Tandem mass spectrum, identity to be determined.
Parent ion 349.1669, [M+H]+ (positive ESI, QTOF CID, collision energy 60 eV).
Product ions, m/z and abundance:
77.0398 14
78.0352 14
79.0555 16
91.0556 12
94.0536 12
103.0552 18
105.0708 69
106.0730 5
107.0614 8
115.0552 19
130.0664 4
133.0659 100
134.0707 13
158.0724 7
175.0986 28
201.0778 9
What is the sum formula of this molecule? C20H20N4O2. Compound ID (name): 2-(3,4-dihydro-1H-2-benzopyran-1-yl)-N-[3-methyl-1-(pyridin-2-yl)-1H-pyrazol-5-yl]acetamide. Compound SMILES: Cc1cc(NC(=O)CC2OCCc3ccccc32)n(-c2ccccn2)n1.
